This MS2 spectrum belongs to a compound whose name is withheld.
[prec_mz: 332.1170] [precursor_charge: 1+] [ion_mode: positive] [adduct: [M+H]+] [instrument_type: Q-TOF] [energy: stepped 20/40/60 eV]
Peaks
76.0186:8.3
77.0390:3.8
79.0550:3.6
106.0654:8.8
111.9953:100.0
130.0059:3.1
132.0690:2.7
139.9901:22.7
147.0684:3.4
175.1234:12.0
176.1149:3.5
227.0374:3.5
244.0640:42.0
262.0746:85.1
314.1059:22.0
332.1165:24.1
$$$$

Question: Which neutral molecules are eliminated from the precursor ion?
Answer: C4H8O2 (C4H8O2) to 244.0640
Question: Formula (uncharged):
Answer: C17H18ClN3O2
Question: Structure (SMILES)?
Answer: CCCC(=O)Nc1cccc(NC(=O)c2ccc(Cl)cn2)c1C
